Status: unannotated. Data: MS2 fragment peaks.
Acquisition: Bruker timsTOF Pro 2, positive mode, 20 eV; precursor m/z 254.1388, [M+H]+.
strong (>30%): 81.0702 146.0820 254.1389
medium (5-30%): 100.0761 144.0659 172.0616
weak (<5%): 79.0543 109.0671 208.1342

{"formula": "C13H19NO4", "smiles": "COC1(C(=O)O)CCN(C(=O)C2CC3CC3C2)C1"}
